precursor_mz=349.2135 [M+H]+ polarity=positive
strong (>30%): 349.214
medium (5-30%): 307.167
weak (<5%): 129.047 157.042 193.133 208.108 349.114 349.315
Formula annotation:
C20H24N6
Index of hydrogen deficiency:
12
What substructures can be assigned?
benzene ring; piperidine; pyrimidine
Annotation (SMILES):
CC(C)n1cnnc1C1CCN(c2ccnc(-c3ccccc3)n2)CC1
Instrument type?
Orbitrap ID-X
Energy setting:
NCE 20%
